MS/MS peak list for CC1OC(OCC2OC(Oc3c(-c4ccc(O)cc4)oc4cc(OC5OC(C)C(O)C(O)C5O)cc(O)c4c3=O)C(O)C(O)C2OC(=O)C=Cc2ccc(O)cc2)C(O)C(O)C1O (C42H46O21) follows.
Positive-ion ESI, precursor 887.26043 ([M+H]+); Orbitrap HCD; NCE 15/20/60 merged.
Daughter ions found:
85.02810, 0.07 "C4H5O2+" | 91.05389, 0.09 "C7H7+" | 119.04894, 0.12 "C8H7O+" | 147.04392, 0.57 "C9H7O2+" | 165.05469, 0.06 "C9H9O3+" | 287.05540, 1.00 | 309.09706, 0.14 | 433.11314, 0.60 "C21H21O10+"
